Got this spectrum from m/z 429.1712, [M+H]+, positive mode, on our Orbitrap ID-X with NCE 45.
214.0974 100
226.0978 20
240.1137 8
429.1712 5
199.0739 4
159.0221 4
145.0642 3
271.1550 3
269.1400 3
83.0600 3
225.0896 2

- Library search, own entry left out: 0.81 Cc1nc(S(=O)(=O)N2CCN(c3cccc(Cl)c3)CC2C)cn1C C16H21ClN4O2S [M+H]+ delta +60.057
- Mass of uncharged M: 428.1631
- Molecular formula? C20H24N6O3S
- Elemental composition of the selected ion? C20H25N6O3S+
- Can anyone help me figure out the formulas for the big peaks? 240.1137 C14H14N3O+, 226.0978 C13H12N3O+, 214.0974 C12H12N3O+, 159.0221 C5H7N2O2S+
- Which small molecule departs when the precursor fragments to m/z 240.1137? C6H11N3O2S
- How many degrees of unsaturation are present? 12
- Propose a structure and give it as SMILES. COc1ccccc1-c1ccc(N2CC(N(C)S(=O)(=O)c3c(C)n[nH]c3C)C2)nn1
